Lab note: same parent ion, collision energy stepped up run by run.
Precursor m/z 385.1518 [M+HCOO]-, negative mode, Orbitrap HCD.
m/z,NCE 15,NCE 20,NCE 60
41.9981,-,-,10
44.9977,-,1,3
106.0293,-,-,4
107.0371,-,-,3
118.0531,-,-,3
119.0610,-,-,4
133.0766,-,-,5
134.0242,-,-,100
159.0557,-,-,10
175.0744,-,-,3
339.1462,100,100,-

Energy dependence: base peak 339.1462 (C18H19N4O3-) at low CE -> 134.0242 (C7H4NO2-) at high CE.
FRAGMENTS	339.1462 C18H19N4O3-; 134.0242 C7H4NO2-; 41.9981 CNO-
FORMULA	C18H20N4O3
SMILES	COc1ccc(NC(=O)Cn2c(C)cc(-c3nnc(C)o3)c2C)cc1
